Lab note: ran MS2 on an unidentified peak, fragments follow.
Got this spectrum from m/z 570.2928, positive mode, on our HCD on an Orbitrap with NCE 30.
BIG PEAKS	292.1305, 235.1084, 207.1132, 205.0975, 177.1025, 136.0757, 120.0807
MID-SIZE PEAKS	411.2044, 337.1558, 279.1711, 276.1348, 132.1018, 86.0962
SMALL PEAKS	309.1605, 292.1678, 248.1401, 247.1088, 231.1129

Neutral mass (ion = [M+H]+): 570.2928 - 1.0073 = 569.2855 Da.
Formula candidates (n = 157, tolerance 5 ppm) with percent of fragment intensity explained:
C29H45ClFN3O3S +0.2 ppm, 100%
C26H40FN5O8 -1.0 ppm, 100%
C29H39N5O7 +1.0 ppm, 100%
Rather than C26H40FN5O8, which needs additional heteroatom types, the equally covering C29H39N5O7 is selected (+1.0 ppm, RDBE 13).
Observed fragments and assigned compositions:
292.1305 C14H18N3O4+, loss of C15H22N2O3
235.1084 C12H15N2O3+, loss of C17H25N3O4
207.1132 C11H15N2O2+, loss of C18H25N3O5
177.1025 C10H13N2O+, loss of C19H27N3O6
120.0807 C8H10N+, loss of C21H30N4O7; phenylalanine immonium
Confirmed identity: DADLE, C29H39N5O7, CC(C)CC(NC(=O)C(Cc1ccccc1)NC(=O)CNC(=O)C(C)NC(=O)C(N)Cc1ccc(O)cc1)C(=O)O
